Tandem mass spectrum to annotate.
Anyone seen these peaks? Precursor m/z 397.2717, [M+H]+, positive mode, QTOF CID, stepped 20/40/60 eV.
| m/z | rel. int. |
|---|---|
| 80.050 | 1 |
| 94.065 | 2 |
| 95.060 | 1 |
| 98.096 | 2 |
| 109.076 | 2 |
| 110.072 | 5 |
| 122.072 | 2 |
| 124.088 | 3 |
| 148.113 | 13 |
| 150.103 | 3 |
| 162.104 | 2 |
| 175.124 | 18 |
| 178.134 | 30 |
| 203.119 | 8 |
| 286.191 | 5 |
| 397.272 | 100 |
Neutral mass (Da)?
396.2638
Calculated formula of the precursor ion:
C22H33N6O+
Which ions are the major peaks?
286.191 C17H24N3O+, 203.119 C12H15N2O+, 178.134 C10H16N3+, 175.124 C11H15N2+, 124.088 C6H10N3+, 110.072 C5H8N3+
What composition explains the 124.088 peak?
C6H10N3+
From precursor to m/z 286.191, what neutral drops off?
C5H9N3
Which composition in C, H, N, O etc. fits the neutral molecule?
C22H32N6O
Compute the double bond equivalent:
10
Detected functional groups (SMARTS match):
amide; aniline nitrogen; pyridine; piperidine; pyrazole
Compound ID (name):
N-[1-(1,3-dimethyl-1H-pyrazol-5-yl)piperidin-3-yl]-2-(3-methylpiperidin-1-yl)pyridine-4-carboxamide
Output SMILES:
c1(N2CCCC(NC(=O)c3ccnc(N4CCCC(C)C4)c3)C2)cc(C)nn1C
